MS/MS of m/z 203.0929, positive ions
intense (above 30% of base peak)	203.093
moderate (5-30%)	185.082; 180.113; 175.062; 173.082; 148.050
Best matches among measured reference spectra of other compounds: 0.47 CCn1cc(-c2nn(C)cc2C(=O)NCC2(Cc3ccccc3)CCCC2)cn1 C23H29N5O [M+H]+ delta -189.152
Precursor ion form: [M+H-H2O]+
Best-fit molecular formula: C10H12N4O2
What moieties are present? carboxylic acid; pyrazole
Structural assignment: CCn1cc(-c2nn(C)cc2C(=O)O)cn1
MS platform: Orbitrap ID-X
Which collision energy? 20% (normalized)
